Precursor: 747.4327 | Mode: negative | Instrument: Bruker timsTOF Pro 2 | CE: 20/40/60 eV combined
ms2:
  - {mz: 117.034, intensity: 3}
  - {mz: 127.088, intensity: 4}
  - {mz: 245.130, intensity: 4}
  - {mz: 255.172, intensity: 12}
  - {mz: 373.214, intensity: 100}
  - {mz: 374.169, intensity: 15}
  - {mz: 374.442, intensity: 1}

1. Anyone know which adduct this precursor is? [2M-H]-
2. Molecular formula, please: C21H30N2O4
3. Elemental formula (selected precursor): C42H59N4O8-
4. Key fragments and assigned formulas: 373.214 C21H29N2O4-; 255.172 C13H23N2O3-; 245.130 C14H17N2O2-; 127.088 C6H11N2O-
5. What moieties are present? carboxylic acid, amide, benzene ring, piperidine
6. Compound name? 3-ethyl-3-{[1-(2-phenylacetyl)piperidin-3-yl]formamido}pentanoic acid
7. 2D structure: CCC(CC)(CC(=O)O)NC(=O)C1CCCN(C(=O)Cc2ccccc2)C1
